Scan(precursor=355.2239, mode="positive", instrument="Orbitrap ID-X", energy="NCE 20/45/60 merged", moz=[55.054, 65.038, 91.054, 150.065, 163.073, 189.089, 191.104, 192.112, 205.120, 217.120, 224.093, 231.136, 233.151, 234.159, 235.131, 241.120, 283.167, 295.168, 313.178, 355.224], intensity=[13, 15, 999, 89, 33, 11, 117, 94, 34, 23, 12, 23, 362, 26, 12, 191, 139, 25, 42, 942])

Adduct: [M+H]+
Formula: C19H26N6O
Class: Organoheterocyclic compounds > Imidazopyrimidines > Purines and purine derivatives
Smiles: n1cn(C(C)C)c2nc(NC(CC)CO)nc(NCc3ccccc3)c12
Name: roscovitine
Reported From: Ophioparma ventosa
